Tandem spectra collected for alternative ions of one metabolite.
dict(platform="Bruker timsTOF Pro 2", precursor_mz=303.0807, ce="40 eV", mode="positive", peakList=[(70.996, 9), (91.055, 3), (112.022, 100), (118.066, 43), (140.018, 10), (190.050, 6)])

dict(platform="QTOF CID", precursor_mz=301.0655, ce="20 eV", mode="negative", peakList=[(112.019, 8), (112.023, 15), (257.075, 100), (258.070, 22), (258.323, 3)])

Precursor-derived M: 302.0734 from 303.0807 as [M+H]+, 302.0728 from 301.0655 as [M-H]-.
Molecular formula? C15H14N2O3S. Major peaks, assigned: from the [M-H]- precursor, 257.075 C14H13N2OS-, 112.023 C5H6NS-, 112.019 C8H2N-. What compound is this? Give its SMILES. Cc1nc(CC(=O)N2CC(C(=O)O)c3ccccc32)cs1.
